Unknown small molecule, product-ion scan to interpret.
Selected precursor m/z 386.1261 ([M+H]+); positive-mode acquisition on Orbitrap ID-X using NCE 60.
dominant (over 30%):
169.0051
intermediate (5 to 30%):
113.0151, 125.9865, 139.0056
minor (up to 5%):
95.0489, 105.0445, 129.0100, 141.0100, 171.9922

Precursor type [M+H]+; M(neutral) = 386.1261 - 1.0073 = 385.1188 Da.
61 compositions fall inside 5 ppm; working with C20H20ClN3O3 (-1.3 ppm; RDBE 12).
Fragment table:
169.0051 C8H6ClO2+, loss of C12H15N3O
129.0100 C6H6ClO+, loss of C14H15N3O2
125.9865 C6H3ClO+, loss of C14H18N3O2
113.0151 C6H6Cl+, loss of C14H15N3O3
Suggested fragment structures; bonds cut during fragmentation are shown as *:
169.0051 *C(=O)c1cc(Cl)ccc1OC
129.0100 *Oc1ccc(Cl)cc1*
125.9865 *Oc1ccc(Cl)cc1*
113.0151 *c1ccc(Cl)cc1*
In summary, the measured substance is COc1ccc(Cl)cc1C(=O)N(Cc1nc(-c2ccccc2)no1)C(C)C, of composition C20H20ClN3O3.
